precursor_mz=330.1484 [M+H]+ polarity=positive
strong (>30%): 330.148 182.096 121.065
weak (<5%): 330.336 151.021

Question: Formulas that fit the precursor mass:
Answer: C12H25F2N3OS2 (+1.3 ppm), C22H19NO2 (-1.4 ppm), C17H22F3NS (-4.2 ppm); 24 CHNOPSFCl formulas within 5 ppm
Question: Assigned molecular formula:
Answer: C22H19NO2
Question: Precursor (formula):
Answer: C22H20NO2+
Question: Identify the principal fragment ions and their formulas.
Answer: 182.096 C13H12N+; 121.065 C8H9O+
Question: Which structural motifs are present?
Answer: amide; methoxy; benzene ring
Question: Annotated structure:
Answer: COc1ccccc1CC(=O)Nc1ccc2c(c1)Cc1ccccc1-2
Question: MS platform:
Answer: Orbitrap ID-X
Question: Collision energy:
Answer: 20% (normalized)
